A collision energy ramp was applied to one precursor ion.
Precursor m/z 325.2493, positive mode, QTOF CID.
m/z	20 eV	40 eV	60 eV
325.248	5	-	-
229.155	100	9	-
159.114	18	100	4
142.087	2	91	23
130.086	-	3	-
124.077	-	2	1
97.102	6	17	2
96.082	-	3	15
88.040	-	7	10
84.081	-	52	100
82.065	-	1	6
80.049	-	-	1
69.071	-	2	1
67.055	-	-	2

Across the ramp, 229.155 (C11H21N2O3+) is the base peak at the low end and 84.081 (C5H10N+) at the high end.
ADDUCT: [M+H]+
FRAGMENTS: 229.155 C11H21N2O3+; 159.114 C7H15N2O2+; 142.087 C7H12NO2+; 97.102 C7H13+; 96.082 C6H10N+; 84.081 C5H10N+
FORMULA: C18H32N2O3
SMILES: CC(C)C(=O)NC1CCN(C(=O)COC2CCCCC2C)CC1
